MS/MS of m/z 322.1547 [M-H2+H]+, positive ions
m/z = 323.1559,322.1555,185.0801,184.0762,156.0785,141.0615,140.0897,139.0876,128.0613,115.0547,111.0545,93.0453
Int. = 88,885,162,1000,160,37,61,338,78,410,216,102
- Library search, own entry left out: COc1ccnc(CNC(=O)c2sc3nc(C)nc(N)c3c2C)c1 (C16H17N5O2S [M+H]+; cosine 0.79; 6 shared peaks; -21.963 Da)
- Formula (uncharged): C19H21N3O2
- Which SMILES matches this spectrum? CCn1cc(NC(=O)CCc2cn(C)c3ccccc23)ccc1=O
- MS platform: Bruker timsTOF Pro 2
- Energy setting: 20/40/60 eV combined
- CCS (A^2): 189.5
